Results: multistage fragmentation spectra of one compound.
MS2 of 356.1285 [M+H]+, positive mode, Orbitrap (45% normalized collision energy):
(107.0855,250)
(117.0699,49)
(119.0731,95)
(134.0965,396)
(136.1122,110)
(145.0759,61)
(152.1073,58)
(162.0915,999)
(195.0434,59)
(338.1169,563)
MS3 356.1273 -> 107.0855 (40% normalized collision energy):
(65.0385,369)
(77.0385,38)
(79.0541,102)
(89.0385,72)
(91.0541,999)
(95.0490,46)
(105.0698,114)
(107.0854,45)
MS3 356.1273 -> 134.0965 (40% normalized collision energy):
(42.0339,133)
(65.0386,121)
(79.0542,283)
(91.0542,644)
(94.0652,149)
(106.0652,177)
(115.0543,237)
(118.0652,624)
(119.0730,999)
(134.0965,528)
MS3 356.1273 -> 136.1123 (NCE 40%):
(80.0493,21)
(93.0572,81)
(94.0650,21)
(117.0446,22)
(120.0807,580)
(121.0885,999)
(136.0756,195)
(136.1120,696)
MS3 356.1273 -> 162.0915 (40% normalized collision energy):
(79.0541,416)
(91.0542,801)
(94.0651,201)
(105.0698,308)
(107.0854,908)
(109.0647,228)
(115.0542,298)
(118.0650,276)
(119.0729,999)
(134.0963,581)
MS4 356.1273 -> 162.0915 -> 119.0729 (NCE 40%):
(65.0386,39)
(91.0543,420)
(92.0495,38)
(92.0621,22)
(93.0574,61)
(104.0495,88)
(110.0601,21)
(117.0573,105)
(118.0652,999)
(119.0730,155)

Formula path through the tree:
C18H19ClN5O+ -(C9H7ClN4O)-> C9H12N+
C18H19ClN5O+ -(C9H5ClN4O)-> C9H14N+
C18H19ClN5O+ -(C8H7ClN4)-> C10H12NO+ -(C2H3O)-> C8H9N+
Question: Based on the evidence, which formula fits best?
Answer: C18H18ClN5O
Question: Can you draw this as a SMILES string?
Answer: n1cccc(Cl)c1-n1ccc(NC(=O)c2ccc(C(C)C)nc2C)n1
